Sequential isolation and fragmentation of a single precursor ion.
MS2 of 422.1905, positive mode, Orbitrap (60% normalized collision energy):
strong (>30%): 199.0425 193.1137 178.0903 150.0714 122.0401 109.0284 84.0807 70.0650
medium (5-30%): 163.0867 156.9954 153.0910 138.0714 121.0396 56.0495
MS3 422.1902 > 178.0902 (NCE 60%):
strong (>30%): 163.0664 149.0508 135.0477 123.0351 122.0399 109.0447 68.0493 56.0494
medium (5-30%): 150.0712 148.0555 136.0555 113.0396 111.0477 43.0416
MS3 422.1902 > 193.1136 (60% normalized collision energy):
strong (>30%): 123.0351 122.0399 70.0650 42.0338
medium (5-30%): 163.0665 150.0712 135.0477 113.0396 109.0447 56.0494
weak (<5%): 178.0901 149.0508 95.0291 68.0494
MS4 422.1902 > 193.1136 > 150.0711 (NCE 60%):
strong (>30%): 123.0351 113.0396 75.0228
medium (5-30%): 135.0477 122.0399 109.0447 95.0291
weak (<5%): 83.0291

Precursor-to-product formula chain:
C21H29FN3O3S+ -(C10H15NO3S)-> C11H14FN2+ -(C2H5N)-> C9H9FN+
1. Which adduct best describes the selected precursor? [M+H]+
2. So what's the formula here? C21H28FN3O3S
3. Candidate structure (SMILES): CCCOc1ccc(S(=O)(=O)NCCN2CCN(c3ccc(F)cc3)CC2)cc1
